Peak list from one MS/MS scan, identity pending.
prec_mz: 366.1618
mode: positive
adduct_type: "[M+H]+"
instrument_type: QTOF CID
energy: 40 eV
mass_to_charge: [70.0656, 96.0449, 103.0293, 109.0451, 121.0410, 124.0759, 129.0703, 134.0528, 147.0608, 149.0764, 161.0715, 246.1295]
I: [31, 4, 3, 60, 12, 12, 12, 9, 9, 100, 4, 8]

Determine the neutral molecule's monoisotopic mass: 365.1540. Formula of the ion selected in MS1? C21H21FN3O2+. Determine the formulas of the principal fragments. 149.0764 C10H10F+; 109.0451 C7H6F+; 70.0656 C4H8N+. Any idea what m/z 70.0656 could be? C4H8N+. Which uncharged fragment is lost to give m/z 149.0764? C11H11N3O2. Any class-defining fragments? 109.0451 = fluorobenzyl, 70.0656 = pyrrolinium (proline/pyrrolidine immonium). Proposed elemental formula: C21H20FN3O2. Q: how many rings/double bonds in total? 13. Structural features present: amide; nitrile; benzene ring; pyridine; pyrrolidine; aryl fluoride. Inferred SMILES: N#Cc1ccc(OC2CCN(C(=O)C3CC(c4ccc(F)cc4)C3)C2)nc1.
